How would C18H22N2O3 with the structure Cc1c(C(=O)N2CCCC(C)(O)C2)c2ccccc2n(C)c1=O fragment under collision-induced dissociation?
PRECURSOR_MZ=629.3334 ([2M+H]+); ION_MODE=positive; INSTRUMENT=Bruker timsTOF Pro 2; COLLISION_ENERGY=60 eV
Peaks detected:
98.0961 ; intensité 0.078 C6H12N+,
172.0753 ; intensité 0.386 C11H10NO+,
200.0714 ; intensité 0.842 C12H10NO2+,
297.1607 ; intensité 0.167 C18H21N2O2+,
315.1707 ; intensité 1.000 C18H23N2O3+
